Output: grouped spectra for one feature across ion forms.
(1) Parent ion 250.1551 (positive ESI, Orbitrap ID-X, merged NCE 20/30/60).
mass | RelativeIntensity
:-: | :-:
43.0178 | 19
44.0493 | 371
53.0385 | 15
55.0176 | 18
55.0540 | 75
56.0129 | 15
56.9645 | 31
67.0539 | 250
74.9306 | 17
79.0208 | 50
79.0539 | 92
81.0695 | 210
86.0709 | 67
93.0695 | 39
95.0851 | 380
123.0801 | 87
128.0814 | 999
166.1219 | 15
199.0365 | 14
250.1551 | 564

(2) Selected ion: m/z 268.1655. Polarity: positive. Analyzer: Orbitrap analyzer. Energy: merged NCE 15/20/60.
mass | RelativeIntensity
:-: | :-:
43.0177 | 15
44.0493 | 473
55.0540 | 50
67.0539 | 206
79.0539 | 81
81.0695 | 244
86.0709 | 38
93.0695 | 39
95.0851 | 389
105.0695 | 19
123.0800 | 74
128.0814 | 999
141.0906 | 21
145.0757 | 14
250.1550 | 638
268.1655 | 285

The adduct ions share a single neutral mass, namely 267.1584 from 250.1551 as [M+H-H2O]+, 267.1582 from 268.1655 as [M+H]+.
Question: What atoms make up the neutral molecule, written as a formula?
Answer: C13H21N3O3
Question: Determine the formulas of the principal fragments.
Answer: from the [M+H]+ precursor, 250.1550 C13H20N3O2+, 128.0814 C5H10N3O+, 95.0851 C7H11+, 81.0695 C6H9+, 44.0493 C2H6N+
Question: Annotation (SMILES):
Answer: Cc1nc(CN(C)C(=O)CC2CCCCC2O)no1
